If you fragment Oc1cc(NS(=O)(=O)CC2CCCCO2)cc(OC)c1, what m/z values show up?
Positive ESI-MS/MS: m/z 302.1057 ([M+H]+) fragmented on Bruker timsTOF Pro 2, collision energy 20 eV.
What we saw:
mz,intensity,formula
302.107,184,C13H20NO5S+
238.145,146,
202.017,58,C7H8NO4S+
186.022,65,C7H8NO3S+
163.042,80,C6H11O3S+
154.050,40,
152.070,78,
139.063,999,C7H9NO2+
120.996,29,C3H5O3S+
110.061,36,C6H8NO+
99.081,33,C6H11O+
97.066,26,C6H9O+
81.071,118,C6H9+
Collision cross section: 169.0
